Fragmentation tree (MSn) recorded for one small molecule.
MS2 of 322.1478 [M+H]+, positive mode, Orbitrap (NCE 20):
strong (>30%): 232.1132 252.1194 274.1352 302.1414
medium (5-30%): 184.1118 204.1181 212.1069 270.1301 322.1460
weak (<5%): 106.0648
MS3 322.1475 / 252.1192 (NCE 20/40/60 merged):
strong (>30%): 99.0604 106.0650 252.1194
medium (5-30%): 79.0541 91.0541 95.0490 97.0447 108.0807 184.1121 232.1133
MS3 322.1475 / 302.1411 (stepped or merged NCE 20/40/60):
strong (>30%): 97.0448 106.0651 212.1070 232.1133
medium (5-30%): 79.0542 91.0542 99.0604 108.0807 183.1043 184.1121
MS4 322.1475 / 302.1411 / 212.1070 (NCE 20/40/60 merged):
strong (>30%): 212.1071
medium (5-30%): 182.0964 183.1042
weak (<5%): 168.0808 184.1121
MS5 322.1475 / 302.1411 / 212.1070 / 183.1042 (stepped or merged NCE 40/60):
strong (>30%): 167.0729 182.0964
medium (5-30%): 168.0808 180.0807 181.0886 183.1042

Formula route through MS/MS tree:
C15H18F2N5O+, minus CH2N4 gives C14H16F2NO+
C15H18F2N5O+, minus FH gives C15H17FN5O+, minus CH3FN4 gives C14H14NO+, minus CHO gives C13H13N+
{"formula": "C15H17F2N5O", "smiles": "O=C(Nc1cccc(Cc2nn[nH]n2)c1)C1CCCC(F)(F)C1"}
